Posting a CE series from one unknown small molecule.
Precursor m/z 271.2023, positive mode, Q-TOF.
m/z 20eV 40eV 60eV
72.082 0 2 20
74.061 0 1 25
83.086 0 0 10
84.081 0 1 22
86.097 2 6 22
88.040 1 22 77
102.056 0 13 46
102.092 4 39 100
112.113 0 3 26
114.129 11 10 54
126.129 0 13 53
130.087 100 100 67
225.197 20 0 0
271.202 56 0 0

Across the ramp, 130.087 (C6H12NO2+) is the base peak at the low end and 102.092 (C5H12NO+) at the high end.
Q: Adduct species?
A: [M+H]+
Q: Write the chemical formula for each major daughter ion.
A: 225.197 C13H25N2O+, 130.087 C6H12NO2+, 126.129 C8H16N+, 114.129 C7H16N+, 112.113 C7H14N+, 102.092 C5H12NO+, 102.056 C4H8NO2+, 88.040 C3H6NO2+
Q: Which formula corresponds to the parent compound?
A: C14H26N2O3
Q: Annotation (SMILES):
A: CCCN(CC(=O)O)CC(=O)N1CC(C)CC(C)C1
Q: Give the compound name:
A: 2-{[2-(3,5-dimethylpiperidin-1-yl)-2-oxoethyl](propyl)amino}acetic acid
